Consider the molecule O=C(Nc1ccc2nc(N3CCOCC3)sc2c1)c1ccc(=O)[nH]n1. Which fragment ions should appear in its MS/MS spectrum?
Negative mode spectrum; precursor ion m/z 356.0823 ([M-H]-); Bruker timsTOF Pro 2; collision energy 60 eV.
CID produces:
strong (>30%): 95.0253 189.0370
medium (5-30%): 92.9990 162.0253 163.0204 176.0292 190.0202 200.0294
weak (<5%): 148.0095 164.0064 213.0381 270.0339
CCS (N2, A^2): 196.2
